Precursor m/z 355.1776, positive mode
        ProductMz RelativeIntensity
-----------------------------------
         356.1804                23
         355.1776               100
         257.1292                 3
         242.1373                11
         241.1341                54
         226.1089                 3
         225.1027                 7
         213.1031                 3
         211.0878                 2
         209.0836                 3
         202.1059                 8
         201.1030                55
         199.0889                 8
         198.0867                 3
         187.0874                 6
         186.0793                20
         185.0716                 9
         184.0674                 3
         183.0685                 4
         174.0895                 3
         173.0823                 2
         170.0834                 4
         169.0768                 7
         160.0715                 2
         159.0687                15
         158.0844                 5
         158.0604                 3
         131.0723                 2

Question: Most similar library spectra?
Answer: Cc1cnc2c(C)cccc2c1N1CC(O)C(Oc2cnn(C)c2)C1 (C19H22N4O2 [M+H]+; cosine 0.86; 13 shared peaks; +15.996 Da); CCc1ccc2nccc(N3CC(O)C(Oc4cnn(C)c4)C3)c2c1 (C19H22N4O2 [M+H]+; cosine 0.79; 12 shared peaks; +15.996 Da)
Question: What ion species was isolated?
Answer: [M+H]+
Question: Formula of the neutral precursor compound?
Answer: C19H22N4O3
Question: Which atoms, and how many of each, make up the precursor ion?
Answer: C19H23N4O3+
Question: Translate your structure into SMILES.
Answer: COc1cccc2c(N3CC(O)C(Oc4cnn(C)c4)C3)c(C)cnc12
Question: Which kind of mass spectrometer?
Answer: Bruker timsTOF Pro 2
Question: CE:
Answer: stepped 20/40/60 eV
Question: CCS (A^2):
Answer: 186.3
